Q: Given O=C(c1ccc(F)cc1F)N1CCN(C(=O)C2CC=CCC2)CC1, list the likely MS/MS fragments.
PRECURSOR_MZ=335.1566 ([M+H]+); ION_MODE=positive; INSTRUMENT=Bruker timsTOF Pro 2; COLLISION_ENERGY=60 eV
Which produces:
77.0387: 4 C6H5+
79.0545: 19 C6H7+
81.0700: 30 C6H9+
113.0199: 30 C6H3F2+
141.0150: 100 C7H3F2O+
